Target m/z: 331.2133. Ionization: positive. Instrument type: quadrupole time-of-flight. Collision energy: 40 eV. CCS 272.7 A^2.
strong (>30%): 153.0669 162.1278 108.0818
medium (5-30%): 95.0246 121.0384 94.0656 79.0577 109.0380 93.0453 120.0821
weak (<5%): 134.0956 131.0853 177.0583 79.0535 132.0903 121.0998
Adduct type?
[M+H]+
Which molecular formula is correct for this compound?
C18H26N4O2
Elucidated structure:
COCCn1ccc(C(=O)N2CCCCCC2c2cccn2C)n1
